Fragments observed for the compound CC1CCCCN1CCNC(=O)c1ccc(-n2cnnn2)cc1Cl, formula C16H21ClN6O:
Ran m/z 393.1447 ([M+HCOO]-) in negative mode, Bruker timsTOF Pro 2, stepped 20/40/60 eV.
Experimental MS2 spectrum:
ProductMz;norm. int.
149.998;3
179.013;51
319.132;14
347.139;100
Collision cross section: 194.6
